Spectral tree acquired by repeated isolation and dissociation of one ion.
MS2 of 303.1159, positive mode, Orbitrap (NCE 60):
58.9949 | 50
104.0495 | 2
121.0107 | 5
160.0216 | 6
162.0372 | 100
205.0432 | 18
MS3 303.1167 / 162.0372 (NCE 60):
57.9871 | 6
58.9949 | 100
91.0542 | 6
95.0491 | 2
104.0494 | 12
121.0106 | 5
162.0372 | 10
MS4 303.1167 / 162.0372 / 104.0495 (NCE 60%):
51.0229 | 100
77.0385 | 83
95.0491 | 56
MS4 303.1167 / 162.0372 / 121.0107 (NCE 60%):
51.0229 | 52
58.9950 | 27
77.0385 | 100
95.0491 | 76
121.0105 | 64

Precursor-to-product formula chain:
C16H19N2O2S+, minus C7H11NO2 gives C9H8NS+, minus C2H2S gives C7H6N+
C16H19N2O2S+, minus C7H11NO2 gives C9H8NS+, minus C2H3N gives C7H5S+
1. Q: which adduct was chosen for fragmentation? [M+H]+
2. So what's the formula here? C16H18N2O2S
3. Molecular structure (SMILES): CC1(NC(=O)c2cnc(-c3ccccc3)s2)CCOCC1
